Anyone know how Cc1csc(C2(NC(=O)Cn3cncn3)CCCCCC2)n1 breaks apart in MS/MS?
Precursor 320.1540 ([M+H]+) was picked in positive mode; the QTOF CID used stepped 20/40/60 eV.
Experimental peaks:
|MZ|intensity|ion|
|---:|---:|---:|
|100.0222|48|C4H6NS+|
|112.0222|126|C5H6NS+|
|113.0300|170|C5H7NS+|
|114.0375|69||
|126.0378|85|C6H8NS+|
|194.1005|999|C11H16NS+|
|196.0975|56||
|320.1540|52|C15H22N5OS+|
CCS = 171.8
